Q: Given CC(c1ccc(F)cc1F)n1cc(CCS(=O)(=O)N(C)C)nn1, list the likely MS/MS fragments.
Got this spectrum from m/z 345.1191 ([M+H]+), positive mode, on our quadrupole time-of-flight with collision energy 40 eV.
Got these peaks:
# m/z, Relative intensity [%], ion
160.018, 39, 
141.052, 100, C8H7F2+
121.046, 25, 
101.039, 13, 
96.056, 6, 
